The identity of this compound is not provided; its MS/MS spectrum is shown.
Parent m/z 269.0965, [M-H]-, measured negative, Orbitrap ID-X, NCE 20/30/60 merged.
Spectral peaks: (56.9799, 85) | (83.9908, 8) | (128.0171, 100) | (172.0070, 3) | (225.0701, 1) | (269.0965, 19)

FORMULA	C12H18N2O3S
SMILES	CC(O)c1ncc(C(=O)NC2(C)CCOCC2)s1
